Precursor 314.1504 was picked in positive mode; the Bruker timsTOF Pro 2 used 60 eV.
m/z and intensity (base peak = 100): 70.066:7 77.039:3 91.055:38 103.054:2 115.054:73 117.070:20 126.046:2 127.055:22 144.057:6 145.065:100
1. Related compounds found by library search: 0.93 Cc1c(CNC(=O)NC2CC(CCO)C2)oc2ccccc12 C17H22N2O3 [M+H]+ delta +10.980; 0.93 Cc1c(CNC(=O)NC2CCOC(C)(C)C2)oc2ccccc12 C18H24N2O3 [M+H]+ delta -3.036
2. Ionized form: [M+H]+
3. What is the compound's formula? C17H19N3O3
4. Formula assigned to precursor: C17H20N3O3+
5. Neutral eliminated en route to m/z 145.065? C7H11N3O2
6. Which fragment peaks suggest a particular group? 77.039 = phenyl
7. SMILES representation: C1C(=O)N(C2CC2)CN1C(=O)NCc1oc2ccccc2c1C
